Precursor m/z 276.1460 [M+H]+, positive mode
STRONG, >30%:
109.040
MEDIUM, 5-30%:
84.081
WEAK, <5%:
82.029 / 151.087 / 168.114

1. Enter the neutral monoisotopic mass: 275.1382
2. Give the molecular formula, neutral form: C13H17N5O2
3. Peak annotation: 109.040 C5H5N2O+; 84.081 C5H10N+
4. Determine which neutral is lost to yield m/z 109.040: C8H13N3O
5. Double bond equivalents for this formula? 8
6. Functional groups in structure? amide, pyrazole
7. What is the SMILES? Cc1[nH]ncc1C(=O)NC1CCCC1Oc1cn[nH]c1
8. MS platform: Bruker timsTOF Pro 2
9. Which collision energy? 40 eV
10. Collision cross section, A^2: 167.5
